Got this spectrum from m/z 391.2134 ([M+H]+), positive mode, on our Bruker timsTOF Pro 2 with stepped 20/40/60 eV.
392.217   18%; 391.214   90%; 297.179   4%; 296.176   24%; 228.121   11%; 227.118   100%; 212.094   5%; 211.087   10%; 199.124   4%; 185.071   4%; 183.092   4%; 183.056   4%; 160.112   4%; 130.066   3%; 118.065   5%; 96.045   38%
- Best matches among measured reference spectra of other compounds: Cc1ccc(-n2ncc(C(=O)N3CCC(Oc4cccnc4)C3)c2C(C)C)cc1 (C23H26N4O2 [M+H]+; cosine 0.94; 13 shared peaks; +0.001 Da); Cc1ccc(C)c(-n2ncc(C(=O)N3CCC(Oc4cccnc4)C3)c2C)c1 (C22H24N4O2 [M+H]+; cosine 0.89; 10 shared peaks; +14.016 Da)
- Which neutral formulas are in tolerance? C23H26N4O2 (+1.4 ppm), C11H29F2N8O3P (-1.8 ppm), C22H31ClN2O2 (-3.3 ppm); 76 CHNOPSFCl formulas within 10 ppm
- From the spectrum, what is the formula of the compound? C23H26N4O2
- Peak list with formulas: 296.176 C18H22N3O+, 227.118 C14H15N2O+, 211.087 C13H11N2O+, 185.071 C11H9N2O+, 183.092 C12H11N2+, 183.056 C11H7N2O+, 118.065 C8H8N+, 96.045 C5H6NO+
- What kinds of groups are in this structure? amide, benzene ring, pyridine, pyrrolidine, pyrazole
- Please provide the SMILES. Cc1ccccc1-n1ncc(C(=O)N2CCC(Oc3cccnc3)C2)c1C(C)C
- Any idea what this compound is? 3-({1-[1-(2-methylphenyl)-5-(propan-2-yl)-1H-pyrazole-4-carbonyl]pyrrolidin-3-yl}oxy)pyridine
